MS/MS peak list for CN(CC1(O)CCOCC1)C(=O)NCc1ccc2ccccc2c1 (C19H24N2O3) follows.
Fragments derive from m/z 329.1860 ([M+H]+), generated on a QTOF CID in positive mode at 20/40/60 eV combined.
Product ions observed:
82.066:2 97.066:16 110.097:6 115.055:16 128.108:50 141.071:100 146.118:13 281.165:3 311.176:82 329.186:3
